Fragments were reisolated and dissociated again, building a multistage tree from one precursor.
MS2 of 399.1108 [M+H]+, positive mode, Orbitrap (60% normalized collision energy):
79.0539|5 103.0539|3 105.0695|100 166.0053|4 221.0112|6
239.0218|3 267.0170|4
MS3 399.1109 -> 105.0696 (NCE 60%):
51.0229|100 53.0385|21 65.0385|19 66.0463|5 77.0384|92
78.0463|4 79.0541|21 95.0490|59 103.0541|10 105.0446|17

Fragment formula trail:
C21H20ClN2O4+ -(C13H11ClN2O4)-> C8H9+
1. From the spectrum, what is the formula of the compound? C21H19ClN2O4
2. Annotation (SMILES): CCOC(=O)c1nn(-c2ccccc2Cl)c(=O)cc1OCc1ccc(C)cc1
